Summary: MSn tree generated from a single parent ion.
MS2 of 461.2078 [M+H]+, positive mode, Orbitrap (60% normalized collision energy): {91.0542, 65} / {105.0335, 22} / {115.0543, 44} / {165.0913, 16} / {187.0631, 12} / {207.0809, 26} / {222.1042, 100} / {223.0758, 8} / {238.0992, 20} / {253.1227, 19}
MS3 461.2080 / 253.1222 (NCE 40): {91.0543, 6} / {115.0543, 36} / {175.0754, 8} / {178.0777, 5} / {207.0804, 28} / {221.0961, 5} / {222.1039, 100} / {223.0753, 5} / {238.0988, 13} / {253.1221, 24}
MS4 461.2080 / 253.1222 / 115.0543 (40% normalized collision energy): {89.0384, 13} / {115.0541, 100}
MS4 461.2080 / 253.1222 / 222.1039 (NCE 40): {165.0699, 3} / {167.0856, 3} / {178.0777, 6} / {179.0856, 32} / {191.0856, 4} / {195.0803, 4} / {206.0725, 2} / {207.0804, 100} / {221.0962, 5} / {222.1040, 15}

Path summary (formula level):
C27H29N2O5+, minus C10H12N2O3 gives C17H17O2+, minus C8H10O2 gives C9H7+
C27H29N2O5+, minus C10H12N2O3 gives C17H17O2+, minus CH3O gives C16H14O+
Q: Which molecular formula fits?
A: C27H28N2O5
Q: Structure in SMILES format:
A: COc1cc2c(cc1OC)C(c1ccccc1)N(C(=O)NC(Cc1ccccc1)C(=O)O)CC2
